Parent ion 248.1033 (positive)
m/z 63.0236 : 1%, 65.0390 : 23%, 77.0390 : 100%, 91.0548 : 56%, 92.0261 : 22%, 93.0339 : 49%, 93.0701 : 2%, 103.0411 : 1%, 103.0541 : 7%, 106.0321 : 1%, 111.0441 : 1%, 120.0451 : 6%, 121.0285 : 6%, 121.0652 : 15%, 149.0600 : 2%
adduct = [M+H]+
neutral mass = 247.0957
formula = C12H13N3O3
smiles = CCOc1cccc(C(=O)Nc2nonc2C)c1
instrument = Bruker timsTOF Pro 2
collision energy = 60 eV
ccs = 155.7
